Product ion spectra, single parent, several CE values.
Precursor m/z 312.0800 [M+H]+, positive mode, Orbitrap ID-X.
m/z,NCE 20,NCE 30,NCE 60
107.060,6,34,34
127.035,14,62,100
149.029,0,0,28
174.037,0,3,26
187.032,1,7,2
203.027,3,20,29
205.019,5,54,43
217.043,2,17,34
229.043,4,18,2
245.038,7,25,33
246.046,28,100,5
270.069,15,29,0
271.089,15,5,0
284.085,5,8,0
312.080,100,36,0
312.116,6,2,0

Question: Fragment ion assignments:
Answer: 270.069 C14H12N3OS+; 246.046 C12H10N2O2S+; 245.038 C12H9N2O2S+; 229.043 C12H9N2OS+; 217.043 C11H9N2OS+; 203.027 C10H7N2OS+
Question: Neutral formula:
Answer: C16H13N3O2S
Question: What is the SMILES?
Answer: Cc1ccc(-c2csc3nc(C)n(-n4cccc4)c(=O)c23)o1
